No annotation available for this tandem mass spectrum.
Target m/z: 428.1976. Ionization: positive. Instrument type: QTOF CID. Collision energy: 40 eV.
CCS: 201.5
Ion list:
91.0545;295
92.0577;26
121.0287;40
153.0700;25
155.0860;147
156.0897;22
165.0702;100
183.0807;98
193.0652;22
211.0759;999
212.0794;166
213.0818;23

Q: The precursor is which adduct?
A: [M+H]+
Q: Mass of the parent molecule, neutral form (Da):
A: 427.1896
Q: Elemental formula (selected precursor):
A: C26H26N3O3+
Q: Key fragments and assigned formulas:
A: 211.0759 C14H11O2+; 183.0807 C13H11O+; 165.0702 C13H9+; 155.0860 C12H11+; 121.0287 C7H5O2+; 91.0545 C7H7+
Q: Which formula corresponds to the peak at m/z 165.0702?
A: C13H9+
Q: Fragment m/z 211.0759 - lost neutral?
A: C12H15N3O
Q: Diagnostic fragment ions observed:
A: 91.0545 = benzyl/tropylium
Q: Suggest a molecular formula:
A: C26H25N3O3
Q: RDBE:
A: 16
Q: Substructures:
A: amide; benzene ring; piperidine; imidazole
Q: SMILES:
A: O=C(c1cccc(OCc2ccccc2)c1)N1CCC(n2c(=O)[nH]c3ccccc32)CC1
